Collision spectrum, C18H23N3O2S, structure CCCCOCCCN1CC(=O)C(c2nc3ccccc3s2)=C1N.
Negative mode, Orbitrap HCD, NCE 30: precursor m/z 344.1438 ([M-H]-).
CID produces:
strong (>30%): 173.016 230.037 270.069
medium (5-30%): 229.030 344.141
weak (<5%): 71.049
